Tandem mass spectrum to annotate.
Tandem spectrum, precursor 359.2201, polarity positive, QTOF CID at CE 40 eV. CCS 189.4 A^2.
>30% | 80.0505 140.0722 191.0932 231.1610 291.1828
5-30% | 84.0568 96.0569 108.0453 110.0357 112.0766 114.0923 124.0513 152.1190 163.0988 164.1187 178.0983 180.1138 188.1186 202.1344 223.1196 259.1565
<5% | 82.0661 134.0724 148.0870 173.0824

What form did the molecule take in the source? [M+H]+
Monoisotopic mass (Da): 358.2117
Give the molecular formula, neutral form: C18H26N6O2
What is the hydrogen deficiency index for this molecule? 9
Does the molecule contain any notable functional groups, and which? amide; methoxy; tertiary amine; pyrrolidine; imidazole; pyrazole
Molecular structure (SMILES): COC1CC(c2ncc[nH]2)N(CC(=O)Nc2ccnn2C2CCCC2)C1
Which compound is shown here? N-(1-cyclopentyl-1H-pyrazol-5-yl)-2-[(4R)-2-(1H-imidazol-2-yl)-4-methoxypyrrolidin-1-yl]acetamide
